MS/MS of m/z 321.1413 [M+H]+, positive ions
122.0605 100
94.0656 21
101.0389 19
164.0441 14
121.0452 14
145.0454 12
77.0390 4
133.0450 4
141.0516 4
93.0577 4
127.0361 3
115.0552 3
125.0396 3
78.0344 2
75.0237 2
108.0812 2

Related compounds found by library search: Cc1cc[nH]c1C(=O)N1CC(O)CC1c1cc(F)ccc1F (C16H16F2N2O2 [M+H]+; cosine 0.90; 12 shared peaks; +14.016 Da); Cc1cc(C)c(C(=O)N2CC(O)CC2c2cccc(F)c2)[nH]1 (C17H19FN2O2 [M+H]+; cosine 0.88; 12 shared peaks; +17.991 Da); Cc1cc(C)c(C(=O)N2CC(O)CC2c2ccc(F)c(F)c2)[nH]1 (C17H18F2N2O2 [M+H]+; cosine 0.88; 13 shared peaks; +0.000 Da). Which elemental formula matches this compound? C17H18F2N2O2. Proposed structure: Cc1ccc(C(=O)N2CC(O)CC2c2cc(F)ccc2F)n1C. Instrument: Bruker timsTOF Pro 2. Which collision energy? 60 eV. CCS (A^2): 168.6.
